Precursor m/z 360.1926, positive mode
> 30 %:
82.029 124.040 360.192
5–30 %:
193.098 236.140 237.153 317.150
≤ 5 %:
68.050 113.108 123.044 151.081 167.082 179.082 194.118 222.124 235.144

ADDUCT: [M+H]+
FORMULA: C19H25N3O4
PRECURSOR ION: C19H26N3O4+
FRAGMENTS: 317.150 C17H21N2O4+, 236.140 C12H18N3O2+, 193.098 C10H13N2O2+, 124.040 C6H6NO2+, 82.029 C4H4NO+
GROUPS: amide, methoxy, tertiary amine, benzene ring, piperazine
SMILES: COc1ccc(OCCN2CCN(C(=O)c3c(C)noc3C)CC2)cc1
INSTRUMENT: Bruker timsTOF Pro 2
COLLISION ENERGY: stepped 20/40/60 eV
CCS: 195.8
